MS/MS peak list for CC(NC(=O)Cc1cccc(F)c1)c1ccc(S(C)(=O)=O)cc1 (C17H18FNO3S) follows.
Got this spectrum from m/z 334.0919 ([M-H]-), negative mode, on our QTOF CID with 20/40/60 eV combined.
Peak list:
ABUNDANT, > 30 %: 224.038 [C10H10NO3S-]	109.046 [C7H6F-] | LESS ABUNDANT, 5–30 %: 334.093 [C17H17FNO3S-]	155.017 [C7H7O2S-] | LOW ABUNDANCE, ≤ 5 %: 89.039 [C7H5-]
Ion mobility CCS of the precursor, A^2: 180.9
